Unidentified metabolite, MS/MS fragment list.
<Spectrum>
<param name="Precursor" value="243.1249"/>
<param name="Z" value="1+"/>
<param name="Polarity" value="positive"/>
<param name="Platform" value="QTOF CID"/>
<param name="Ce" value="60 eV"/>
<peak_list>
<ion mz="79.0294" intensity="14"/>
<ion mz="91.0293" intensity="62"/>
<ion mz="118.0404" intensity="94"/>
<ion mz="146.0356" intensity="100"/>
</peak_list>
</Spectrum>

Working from [M+H]+: M = 243.1249 - 1.0073 = 242.1176 Da.
Candidates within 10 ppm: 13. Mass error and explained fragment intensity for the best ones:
C10H15FN4O2 -1.2 ppm, 65%
C5H16ClFN8 +2.4 ppm, 35%
C11H19N2O2P -3.3 ppm, 100%
C13H14N4O +3.6 ppm, 100%
C12H19ClN2O -4.0 ppm, 77%
Candidate C13H14N4O preferred (+3.6 ppm, RDBE 9); candidates such as C11H19N2O2P achieve the same coverage only with more heteroatom kinds.
Annotated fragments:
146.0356 C7H4N3O+, loss of C6H11N
118.0404 C6H4N3+, loss of C7H11NO
We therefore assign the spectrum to O=C(NC1CC1C1CC1)c1cnn2cccnc12, a compound of formula C13H14N4O.
